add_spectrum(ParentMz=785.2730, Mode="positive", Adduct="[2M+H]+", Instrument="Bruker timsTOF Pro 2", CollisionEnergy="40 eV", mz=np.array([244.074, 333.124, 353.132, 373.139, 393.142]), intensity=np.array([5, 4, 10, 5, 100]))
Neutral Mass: 392.1348
Formula: C20H19F3N2O3
Smiles: CC(C)(CNC(=O)c1ccc2c(c1)NC(=O)CO2)c1ccc(C(F)(F)F)cc1
